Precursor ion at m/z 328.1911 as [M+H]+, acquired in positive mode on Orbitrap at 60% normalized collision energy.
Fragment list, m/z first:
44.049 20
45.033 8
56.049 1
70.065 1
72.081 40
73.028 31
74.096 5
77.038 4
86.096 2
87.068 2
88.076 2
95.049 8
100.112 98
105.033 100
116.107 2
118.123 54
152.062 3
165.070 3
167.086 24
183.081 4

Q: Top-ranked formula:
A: C20H25NO3
Q: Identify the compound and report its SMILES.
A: CCN(CC)CCOC(=O)C(O)(c1ccccc1)c1ccccc1
Q: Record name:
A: Benactyzine
